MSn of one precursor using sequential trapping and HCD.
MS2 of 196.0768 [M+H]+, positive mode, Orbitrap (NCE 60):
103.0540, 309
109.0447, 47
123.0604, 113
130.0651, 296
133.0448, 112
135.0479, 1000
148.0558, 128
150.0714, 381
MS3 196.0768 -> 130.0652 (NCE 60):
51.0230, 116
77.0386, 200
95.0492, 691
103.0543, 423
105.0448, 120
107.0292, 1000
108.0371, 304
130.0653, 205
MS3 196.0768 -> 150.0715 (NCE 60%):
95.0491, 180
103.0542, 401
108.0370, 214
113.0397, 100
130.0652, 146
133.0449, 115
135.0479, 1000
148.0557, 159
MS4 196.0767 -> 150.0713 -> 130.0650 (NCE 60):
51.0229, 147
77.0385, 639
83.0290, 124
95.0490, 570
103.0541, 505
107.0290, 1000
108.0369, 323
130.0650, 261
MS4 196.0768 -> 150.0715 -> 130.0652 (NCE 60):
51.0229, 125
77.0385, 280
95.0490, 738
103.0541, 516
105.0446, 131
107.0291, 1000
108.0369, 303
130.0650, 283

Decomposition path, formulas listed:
C10H11FNO2+ -(CH3FO2)-> C9H8N+
C10H11FNO2+ -(CH2O2)-> C9H9FN+ -(FH)-> C9H8N+
C10H11FNO2+ -(CH2O2)-> C9H9FN+ -(FH)-> C9H8N+
{"formula": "C10H10FNO2", "smiles": "O=C(O)C1CNc2ccc(F)cc2C1"}
